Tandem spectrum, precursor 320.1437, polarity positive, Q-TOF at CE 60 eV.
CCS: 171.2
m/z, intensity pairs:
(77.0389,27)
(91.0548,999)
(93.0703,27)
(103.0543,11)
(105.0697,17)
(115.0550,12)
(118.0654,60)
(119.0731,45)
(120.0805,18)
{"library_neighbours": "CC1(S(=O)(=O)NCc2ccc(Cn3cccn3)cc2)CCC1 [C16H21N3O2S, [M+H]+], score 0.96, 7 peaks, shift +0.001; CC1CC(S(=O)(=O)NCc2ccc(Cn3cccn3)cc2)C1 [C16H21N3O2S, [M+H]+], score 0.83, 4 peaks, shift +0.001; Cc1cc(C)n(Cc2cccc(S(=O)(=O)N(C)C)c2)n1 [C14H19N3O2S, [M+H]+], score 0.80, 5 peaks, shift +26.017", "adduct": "[M+H]+", "candidate_formulas": "C16H21N3O2S (+3.1 ppm), C14H23FNO4P (+4.9 ppm), C10H24Cl2FN5O (+7.0 ppm), C13H25N3O2S2 (-7.5 ppm), C17H22NO3P (+8.4 ppm); 43 CHNOPSFCl formulas within 10 ppm", "formula": "C16H21N3O2S", "precursor_ion": "C16H22N3O2S+", "fragments": "119.0731 C8H9N+, 118.0654 C8H8N+, 91.0548 C7H7+", "groups": "sulfonamide; benzene ring; pyrazole", "name": "1-(1-methylcyclopropyl)-N-({4-[(1H-pyrazol-1-yl)methyl]phenyl}methyl)methanesulfonamide", "smiles": "N(Cc1ccc(Cn2cccn2)cc1)S(=O)(=O)CC1(C)CC1"}
